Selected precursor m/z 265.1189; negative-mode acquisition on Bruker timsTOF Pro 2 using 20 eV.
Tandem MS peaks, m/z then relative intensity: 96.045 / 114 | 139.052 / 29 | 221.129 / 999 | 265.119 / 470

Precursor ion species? [M-H]-. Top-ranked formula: C13H18N2O4. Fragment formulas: 221.129 C12H17N2O2-, 96.045 C5H6NO-. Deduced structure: C(=O)(O)C1CCC(C)N(C(=O)c2c(C)noc2C)C1.
